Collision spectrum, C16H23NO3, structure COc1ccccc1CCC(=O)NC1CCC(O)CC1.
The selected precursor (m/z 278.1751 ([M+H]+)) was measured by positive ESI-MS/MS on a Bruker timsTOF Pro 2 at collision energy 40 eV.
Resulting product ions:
m/z 77.039=28 <C6H5+>|79.055=77 <C6H7+>|81.070=158 <C6H9+>|91.055=458 <C7H7+>|93.070=76 <C7H9+>|105.070=68 <C8H9+>|121.065=999 <C8H9O+>|135.081=250 <C9H11O+>.
Collision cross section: 170.0
